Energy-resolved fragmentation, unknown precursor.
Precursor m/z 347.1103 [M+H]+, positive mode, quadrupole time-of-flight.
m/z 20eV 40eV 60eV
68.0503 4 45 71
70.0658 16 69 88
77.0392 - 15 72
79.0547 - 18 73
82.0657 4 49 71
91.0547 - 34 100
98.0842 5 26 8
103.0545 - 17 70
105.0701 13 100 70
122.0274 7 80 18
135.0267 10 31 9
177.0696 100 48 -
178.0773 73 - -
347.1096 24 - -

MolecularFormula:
C14H22N2O4S2
Any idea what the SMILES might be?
CCc1ccccc1S(=O)(=O)N(CCNS(C)(=O)=O)C1CC1
